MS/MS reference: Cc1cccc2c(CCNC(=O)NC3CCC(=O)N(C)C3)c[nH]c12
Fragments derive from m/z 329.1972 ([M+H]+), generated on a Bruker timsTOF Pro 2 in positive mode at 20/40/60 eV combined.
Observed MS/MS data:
Intense (> 30 %): 112.076 [C6H10NO+] 129.103 [C6H13N2O+] 143.073 [C10H9N+] 158.097 [C11H12N+] 329.198 [C18H25N4O2+] | Moderate (5–30 %): 98.060 [C5H8NO+]
